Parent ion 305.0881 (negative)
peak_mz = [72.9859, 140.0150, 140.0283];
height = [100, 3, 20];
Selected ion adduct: [M-H]-
Neutral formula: C14H15FN4OS
Which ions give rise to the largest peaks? 140.0283 C5H6N3S-
What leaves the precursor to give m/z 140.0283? C9H8FNO
Rings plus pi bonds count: 9
Notes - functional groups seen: urea; benzene ring; aryl fluoride
What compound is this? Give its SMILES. O=C(NCCc1cccc(F)c1)Nc1nnc(C2CC2)s1
MS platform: Bruker timsTOF Pro 2
Collision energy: 60 eV
CCS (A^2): 187.2
